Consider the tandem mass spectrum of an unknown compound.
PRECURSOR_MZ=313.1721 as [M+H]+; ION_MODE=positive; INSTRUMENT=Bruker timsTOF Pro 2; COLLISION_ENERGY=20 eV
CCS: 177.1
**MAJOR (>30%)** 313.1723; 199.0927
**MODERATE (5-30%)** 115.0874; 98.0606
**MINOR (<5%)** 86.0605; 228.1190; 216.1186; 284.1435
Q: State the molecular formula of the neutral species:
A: C19H21FN2O
Q: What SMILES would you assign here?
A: O=C(NC(Cc1ccccc1)c1ccccc1F)C1CCNC1
